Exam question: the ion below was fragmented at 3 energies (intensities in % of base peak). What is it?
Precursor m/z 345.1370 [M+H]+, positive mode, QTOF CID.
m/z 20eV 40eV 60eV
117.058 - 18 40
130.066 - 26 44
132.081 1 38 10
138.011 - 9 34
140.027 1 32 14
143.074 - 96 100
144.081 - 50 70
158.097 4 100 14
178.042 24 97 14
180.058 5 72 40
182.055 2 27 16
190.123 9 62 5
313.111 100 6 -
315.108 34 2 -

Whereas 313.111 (C18H18ClN2O+) is the most intense fragment under gentle conditions, 143.074 (C10H9N+) prevails under harsh ones.
1. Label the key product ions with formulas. 313.111 C18H18ClN2O+, 190.123 C12H16NO+, 180.058 C10H11ClN+, 178.042 C10H9ClN+, 158.097 C11H12N+, 144.081 C10H10N+, 143.074 C10H9N+, 140.027 C7H7ClN+
2. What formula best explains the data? C19H21ClN2O2
3. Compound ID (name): 1-(2-chlorophenyl)-3-{[3-(methoxymethyl)phenyl]amino}piperidin-2-one
4. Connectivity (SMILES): COCc1cccc(NC2CCCN(c3ccccc3Cl)C2=O)c1
